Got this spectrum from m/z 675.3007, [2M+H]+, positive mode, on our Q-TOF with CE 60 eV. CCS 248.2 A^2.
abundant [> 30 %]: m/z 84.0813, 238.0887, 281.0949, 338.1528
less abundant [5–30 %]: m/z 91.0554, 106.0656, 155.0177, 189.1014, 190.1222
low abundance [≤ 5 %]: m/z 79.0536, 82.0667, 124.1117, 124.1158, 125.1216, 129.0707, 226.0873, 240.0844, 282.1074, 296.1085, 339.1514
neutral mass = 337.1460
formula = C16H23N3O3S
fragments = 338.1528 C16H24N3O3S+, 281.0949 C13H17N2O3S+, 238.0887 C12H16NO2S+, 91.0554 C7H7+, 84.0813 C5H10N+
groups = sulfonamide, urea, benzene ring, piperidine
smiles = C=CCNC(=O)NCc1cccc(S(=O)(=O)N2CCCCC2)c1
